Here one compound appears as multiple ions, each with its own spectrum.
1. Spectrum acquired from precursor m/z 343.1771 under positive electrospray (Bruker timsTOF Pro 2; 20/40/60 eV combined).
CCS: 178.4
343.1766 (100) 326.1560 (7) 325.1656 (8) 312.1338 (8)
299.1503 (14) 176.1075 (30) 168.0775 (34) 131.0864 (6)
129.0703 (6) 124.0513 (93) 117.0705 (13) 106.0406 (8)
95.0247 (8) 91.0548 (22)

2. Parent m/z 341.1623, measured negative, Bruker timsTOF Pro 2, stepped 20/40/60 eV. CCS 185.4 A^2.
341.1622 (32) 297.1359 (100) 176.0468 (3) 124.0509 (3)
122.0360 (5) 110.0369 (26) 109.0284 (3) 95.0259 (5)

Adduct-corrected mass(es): 342.1698 from 343.1771 as [M+H]+, 342.1696 from 341.1623 as [M-H]-.
Q: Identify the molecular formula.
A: C18H22N4O3
Q: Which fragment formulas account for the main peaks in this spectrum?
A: from the [M-H]- precursor, 297.1359 C16H17N4O2-; 176.0468 C8H6N3O2-; 122.0360 C5H4N3O-; 110.0369 C4H4N3O-; 95.0259 C4H3N2O-
Q: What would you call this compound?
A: (4S,5R)-4-({[6-(2-hydroxyethoxy)pyrazin-2-yl]amino}methyl)-1-methyl-5-phenylpyrrolidin-2-one
Q: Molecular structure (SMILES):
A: CN1C(=O)CC(CNc2cncc(OCCO)n2)C1c1ccccc1
